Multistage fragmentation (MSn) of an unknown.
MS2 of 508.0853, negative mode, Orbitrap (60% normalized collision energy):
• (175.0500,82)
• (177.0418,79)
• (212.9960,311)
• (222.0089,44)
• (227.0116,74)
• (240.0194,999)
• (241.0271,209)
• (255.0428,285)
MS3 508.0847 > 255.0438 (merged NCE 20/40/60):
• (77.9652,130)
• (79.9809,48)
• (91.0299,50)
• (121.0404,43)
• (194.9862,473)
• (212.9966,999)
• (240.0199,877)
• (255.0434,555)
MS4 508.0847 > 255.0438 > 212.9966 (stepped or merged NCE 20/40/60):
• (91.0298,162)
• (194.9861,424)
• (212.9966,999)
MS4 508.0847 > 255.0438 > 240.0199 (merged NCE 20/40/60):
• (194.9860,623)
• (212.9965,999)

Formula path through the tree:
C21H22N3O8S2- -(C11H11NO4S)-> C10H11N2O4S- -(C3H6)-> C7H5N2O4S-
C21H22N3O8S2- -(C11H11NO4S)-> C10H11N2O4S- -(CH3)-> C9H8N2O4S-
{"adduct": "[M+HCOO]-", "formula": "C20H21N3O6S2", "class": "Benzene and substituted derivatives / Sulfanilides", "smiles": "COc1ccc(N2C(=O)CCS2(=O)=O)cc1S(=O)(=O)NCCc1c[nH]c2ccccc12"}
